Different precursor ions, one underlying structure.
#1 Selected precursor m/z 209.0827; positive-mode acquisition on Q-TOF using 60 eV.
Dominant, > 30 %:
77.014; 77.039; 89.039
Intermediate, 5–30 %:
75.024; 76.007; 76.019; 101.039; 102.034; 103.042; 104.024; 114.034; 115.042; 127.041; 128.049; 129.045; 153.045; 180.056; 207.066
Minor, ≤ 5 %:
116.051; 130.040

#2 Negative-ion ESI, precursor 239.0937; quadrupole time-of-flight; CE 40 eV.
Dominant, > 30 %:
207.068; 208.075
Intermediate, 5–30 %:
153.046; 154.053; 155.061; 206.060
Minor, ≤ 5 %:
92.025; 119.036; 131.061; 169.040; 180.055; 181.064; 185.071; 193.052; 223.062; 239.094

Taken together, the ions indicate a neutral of 240.1016 from 209.0827 as [M+H-CH3OH]+; 240.1010 from 239.0937 as [M-H]-.
{"formula": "C13H12N4O", "fragments": "from the [M-H]- precursor, 208.075 C12H8N4-; 207.068 C12H7N4-; 206.060 C12H6N4-; 155.061 C10H7N2-; 154.053 C10H6N2-", "smiles": "n1c(C#N)cncc1Nc1cccc(COC)c1"}
